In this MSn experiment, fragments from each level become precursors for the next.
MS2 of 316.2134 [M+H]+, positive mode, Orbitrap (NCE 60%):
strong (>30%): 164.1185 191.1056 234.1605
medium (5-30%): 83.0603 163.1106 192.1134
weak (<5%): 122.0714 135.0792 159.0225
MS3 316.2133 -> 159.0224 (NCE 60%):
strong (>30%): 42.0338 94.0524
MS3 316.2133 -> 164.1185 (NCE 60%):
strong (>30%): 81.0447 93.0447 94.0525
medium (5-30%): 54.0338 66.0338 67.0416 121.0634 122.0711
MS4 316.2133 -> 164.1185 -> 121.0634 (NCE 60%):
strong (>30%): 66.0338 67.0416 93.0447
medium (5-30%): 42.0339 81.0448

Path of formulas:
C17H26N5O+ -(C8H12N2O)-> C9H14N3+ -(C3H7)-> C6H7N3+
FORMULA: C17H25N5O
SMILES: CC(C)Cc1cc(N2CCC(O)(c3nccn3C)CC2)ncn1
